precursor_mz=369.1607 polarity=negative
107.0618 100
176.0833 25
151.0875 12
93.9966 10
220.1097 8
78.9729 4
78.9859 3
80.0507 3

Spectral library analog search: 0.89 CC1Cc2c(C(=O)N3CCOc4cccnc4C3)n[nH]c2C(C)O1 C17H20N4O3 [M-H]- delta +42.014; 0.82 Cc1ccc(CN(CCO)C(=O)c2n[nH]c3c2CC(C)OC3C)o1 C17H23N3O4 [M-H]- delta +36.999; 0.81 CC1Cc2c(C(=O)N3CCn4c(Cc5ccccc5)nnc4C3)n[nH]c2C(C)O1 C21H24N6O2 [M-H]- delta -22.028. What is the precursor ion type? [M-H]-. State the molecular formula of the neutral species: C16H26N4O4S. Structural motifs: amide; sulfonamide; piperazine; pyrazole. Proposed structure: CC1Cc2c(C(=O)N3CCN(S(C)(=O)=O)CC3(C)C)n[nH]c2C(C)O1. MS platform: Bruker timsTOF Pro 2. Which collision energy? 60 eV. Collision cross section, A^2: 193.6.
